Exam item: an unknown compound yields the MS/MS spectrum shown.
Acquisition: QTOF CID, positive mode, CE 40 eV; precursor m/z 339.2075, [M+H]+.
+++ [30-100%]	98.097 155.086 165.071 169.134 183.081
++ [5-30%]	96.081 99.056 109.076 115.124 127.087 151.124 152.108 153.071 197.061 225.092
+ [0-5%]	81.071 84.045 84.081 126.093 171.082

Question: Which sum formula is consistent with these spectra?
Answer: C21H26N2O2
Question: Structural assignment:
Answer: CC1CC(N)CCN1C(=O)CCOc1ccccc1-c1ccccc1
